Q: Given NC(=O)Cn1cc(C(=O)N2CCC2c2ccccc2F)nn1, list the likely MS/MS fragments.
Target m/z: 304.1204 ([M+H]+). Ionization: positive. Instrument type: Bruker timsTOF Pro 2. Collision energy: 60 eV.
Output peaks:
above 30% of base peak:
109.045; 115.055; 133.045
5-30%:
83.029; 85.040; 97.040; 135.061
below 5%:
89.039
